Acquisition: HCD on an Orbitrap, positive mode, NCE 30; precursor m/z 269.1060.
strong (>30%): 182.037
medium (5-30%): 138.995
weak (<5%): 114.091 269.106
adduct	[M+H]+
neutral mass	268.0979
formula	C13H17ClN2O2
neutral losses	C4H9NO (morpholine) to 182.037
class	Benzenoids > Benzene and substituted derivatives > Benzoic acids and derivatives
smiles	C(CNC(=O)c1ccc(Cl)cc1)N1CCOCC1
name	moclobemide
